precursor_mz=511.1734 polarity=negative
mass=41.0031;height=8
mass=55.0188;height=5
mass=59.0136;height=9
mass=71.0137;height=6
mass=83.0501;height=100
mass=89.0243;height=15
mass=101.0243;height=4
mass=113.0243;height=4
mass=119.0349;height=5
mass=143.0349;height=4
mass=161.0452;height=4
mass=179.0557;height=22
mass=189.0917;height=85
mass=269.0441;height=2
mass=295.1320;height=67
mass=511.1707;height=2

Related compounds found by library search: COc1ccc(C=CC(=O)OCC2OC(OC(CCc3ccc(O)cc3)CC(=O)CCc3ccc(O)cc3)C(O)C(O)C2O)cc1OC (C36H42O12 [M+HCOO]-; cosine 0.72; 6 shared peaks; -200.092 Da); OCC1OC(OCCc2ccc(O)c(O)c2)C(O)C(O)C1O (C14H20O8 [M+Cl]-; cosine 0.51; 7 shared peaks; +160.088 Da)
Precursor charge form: [M+Cl]-
Neutral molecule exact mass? 476.2046
Which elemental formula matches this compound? C25H32O9
Precursor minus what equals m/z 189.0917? C13H19ClO7
Into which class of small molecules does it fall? Linear diarylheptanoids
Biosynthetic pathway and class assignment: Shikimates and Phenylpropanoids / Diarylheptanoids / Linear diarylheptanoids
Which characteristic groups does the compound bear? ketone; phenol; alcohol; glycoside; benzene ring
SMILES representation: O=C(CCc1ccc(O)cc1)CC(CCc1ccc(O)cc1)OC1OC(CO)C(O)C(O)C1O
Compound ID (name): 1,7-bis(4-hydroxyphenyl)-5-[(2R,3R,4S,5S,6R)-3,4,5-trihydroxy-6-(hydroxymethyl)oxan-2-yl]oxyheptan-3-one
Which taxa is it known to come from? Betula platyphylla, Betula pendula, Alnus japonica, among others
Instrument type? Orbitrap ID-X, MSn scans merged into one pseudo-MS2
Which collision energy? stepped or merged NCE 20/30/40/60
